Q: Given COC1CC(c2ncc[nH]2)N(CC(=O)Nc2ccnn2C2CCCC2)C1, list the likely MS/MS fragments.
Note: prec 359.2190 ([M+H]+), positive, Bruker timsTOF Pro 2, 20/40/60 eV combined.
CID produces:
mz,intensity,formula
291.1826,999,C15H23N4O2+
359.2195,520,C18H27N6O2+
80.0508,313,C5H6N+
191.0932,245,C9H11N4O+
259.1563,113,C14H19N4O+
152.1192,91,C8H14N3+
140.0721,77,C7H10NO2+
231.1610,67,C13H19N4+
223.1197,64,C10H15N4O2+
110.0356,58,C4H4N3O+
96.0571,57,C4H6N3+
84.0567,48,C3H6N3+
108.0459,47,C6H6NO+
180.1140,42,C9H14N3O+
163.0989,38,C8H11N4+
188.1186,37,
